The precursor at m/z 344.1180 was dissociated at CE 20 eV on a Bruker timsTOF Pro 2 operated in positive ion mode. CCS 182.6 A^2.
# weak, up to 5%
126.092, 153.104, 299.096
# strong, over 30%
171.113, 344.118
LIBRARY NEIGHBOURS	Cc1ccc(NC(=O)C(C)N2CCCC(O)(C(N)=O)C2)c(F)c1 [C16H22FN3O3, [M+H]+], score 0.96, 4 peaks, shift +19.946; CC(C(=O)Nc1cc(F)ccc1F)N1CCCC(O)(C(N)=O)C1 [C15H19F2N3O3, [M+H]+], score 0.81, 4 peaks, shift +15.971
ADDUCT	[M+H]+
CANDIDATE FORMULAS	C15H19ClFN3O3 (+2.4 ppm), C11H12F3N9O (-2.8 ppm), C10H17ClF3N7O (-8.2 ppm); 69 CHNOPSFCl formulas within 10 ppm
FORMULA	C15H19ClFN3O3
FRAGMENTS	299.096 C14H17ClFN2O2+, 171.113 C8H15N2O2+, 126.092 C7H12NO+
GROUPS	amide; alcohol; tertiary amine; benzene ring; piperidine; aryl fluoride; aryl chloride
SMILES	CC(C(=O)Nc1cc(Cl)ccc1F)N1CCCC(O)(C(N)=O)C1
